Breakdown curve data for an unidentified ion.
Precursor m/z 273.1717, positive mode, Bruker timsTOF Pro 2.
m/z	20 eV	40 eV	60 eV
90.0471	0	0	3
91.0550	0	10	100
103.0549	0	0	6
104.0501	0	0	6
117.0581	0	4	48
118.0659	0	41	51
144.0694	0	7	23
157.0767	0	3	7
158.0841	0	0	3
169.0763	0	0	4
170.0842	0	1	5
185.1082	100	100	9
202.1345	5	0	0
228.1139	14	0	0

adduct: [M+H]+
fragments: 228.1139 C13H14N3O+; 185.1082 C12H13N2+; 144.0694 C9H8N2+
formula: C15H20N4O
smiles: CCNC(=O)NC(CC)c1nc(-c2ccccc2)c[nH]1
